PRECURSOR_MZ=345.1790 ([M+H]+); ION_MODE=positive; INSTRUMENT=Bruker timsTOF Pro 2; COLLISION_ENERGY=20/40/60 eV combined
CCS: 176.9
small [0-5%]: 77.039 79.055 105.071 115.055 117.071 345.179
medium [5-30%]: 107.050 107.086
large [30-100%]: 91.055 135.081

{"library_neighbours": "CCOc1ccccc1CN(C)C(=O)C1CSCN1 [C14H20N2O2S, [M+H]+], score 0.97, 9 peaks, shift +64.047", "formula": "C17H23F3N2O2", "smiles": "CCOc1ccccc1CNC1CCC(C(F)(F)F)N(C(C)=O)C1"}
